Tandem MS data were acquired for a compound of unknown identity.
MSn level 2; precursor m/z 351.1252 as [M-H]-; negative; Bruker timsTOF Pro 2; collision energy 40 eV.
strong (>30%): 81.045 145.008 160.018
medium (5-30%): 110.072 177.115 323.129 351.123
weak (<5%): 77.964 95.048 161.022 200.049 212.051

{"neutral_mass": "352.1318", "precursor_ion": "C14H19N6O3S-", "fragments": "323.129 C13H19N6O2S-, 160.018 C4H6N3O2S-, 145.008 C4H5N2O2S-, 110.072 C5H8N3-, 81.045 C4H5N2-", "neutral_losses": "CO (carbon monoxide) to 323.129", "formula": "C14H20N6O3S", "rdbe": "8", "groups": "lactam; sulfonamide; pyrazole", "smiles": "Cc1cc(N2CCCC(NS(=O)(=O)c3ccnn3C)C2=O)n(C)n1"}
